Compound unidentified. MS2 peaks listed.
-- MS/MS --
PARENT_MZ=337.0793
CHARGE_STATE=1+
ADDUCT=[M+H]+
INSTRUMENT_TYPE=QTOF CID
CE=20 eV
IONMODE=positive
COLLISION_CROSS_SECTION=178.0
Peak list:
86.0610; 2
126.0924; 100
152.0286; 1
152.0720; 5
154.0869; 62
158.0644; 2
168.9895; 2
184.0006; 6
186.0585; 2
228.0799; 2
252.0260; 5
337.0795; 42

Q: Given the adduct [M+H]+, what is the neutral mass? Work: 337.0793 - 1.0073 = 336.0720 Da.
111 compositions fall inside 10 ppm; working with C14H16N4O2S2 (+1.7 ppm; RDBE 9).
Fragment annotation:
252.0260 C10H10N3OS2+, loss of C4H7NO
184.0006 C6H6N3S2+, loss of C8H11NO2
154.0869 C8H12NO2+, loss of C6H5N3S2
152.0720 C8H10NO2+, loss of C6H7N3S2
126.0924 C7H12NO+, loss of C7H5N3OS2
Taken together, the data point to 2-(2-oxopyrrolidin-1-yl)-N-[3-(thiophen-2-yl)-1,2,4-thiadiazol-5-yl]butanamide (C14H16N4O2S2; CCC(C(=O)Nc1nc(-c2cccs2)ns1)N1CCCC1=O).
